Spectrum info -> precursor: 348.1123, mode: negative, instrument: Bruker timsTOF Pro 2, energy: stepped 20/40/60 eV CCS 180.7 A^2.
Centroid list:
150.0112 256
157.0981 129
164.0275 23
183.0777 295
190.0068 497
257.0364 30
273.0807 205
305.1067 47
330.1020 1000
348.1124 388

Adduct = [M-H]-
Neutral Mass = 349.1193
Precursor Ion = C17H19ClN3O3-
Fragments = 330.1020 C17H17ClN3O2-; 190.0068 C10H5ClNO-; 183.0777 C8H11N2O3-
Neutral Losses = H2O (water) to 330.1020
Formula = C17H20ClN3O3
Rdbe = 9
Groups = amide, methoxy, benzene ring, indole, pyrrolidine, aryl chloride
Smiles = c1c(Cl)ccc2ccn(CC(=O)N3CCCC3(COC)C(N)=O)c12
